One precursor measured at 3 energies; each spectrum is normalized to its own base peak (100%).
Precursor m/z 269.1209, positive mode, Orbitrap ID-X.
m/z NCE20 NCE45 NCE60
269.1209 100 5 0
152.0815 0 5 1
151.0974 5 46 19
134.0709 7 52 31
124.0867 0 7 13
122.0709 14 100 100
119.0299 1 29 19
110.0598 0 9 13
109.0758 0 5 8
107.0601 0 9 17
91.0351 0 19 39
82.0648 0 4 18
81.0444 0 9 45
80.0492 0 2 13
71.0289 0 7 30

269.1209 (C12H15F2N4O+) dominates at low energy and 122.0709 (C6H8N3+) at high energy.
adduct	[M+H]+
fragments	151.0974 C7H11N4+; 134.0709 C7H8N3+; 124.0867 C6H10N3+; 122.0709 C6H8N3+; 119.0299 C5H5F2O+; 110.0598 C6H8NO+; 107.0601 C6H7N2+; 91.0351 C4H5F2+
formula	C12H14F2N4O
smiles	Nc1ncc2c(n1)CCN(C(=O)C1CC1C(F)F)C2
